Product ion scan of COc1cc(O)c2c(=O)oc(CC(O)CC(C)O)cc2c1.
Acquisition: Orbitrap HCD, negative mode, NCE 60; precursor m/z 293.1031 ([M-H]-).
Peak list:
124.0165(9);134.0372(10);146.0373(10);148.0165(81);161.0243(100);162.0322(61);163.0399(60);190.0268(88)
